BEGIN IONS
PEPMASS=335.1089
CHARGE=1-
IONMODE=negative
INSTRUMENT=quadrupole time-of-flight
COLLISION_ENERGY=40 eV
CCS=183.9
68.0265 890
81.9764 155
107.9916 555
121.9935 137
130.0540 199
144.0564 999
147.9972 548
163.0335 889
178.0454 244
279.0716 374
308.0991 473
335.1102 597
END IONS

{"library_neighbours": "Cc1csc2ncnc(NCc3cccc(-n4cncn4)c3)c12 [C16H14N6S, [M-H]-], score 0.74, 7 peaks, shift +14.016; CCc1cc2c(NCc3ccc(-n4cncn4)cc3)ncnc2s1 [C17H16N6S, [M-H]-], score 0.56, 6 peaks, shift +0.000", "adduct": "[M-H]-", "formula": "C17H16N6S", "precursor_ion": "C17H15N6S-", "fragments": "178.0454 C8H8N3S-; 163.0335 C8H7N2S-; 147.9972 C6H2N3S-; 144.0564 C8H6N3-; 68.0265 C2H2N3-", "smiles": "CCc1nc(NCc2cccc(-n3cncn3)c2)c2ccsc2n1"}
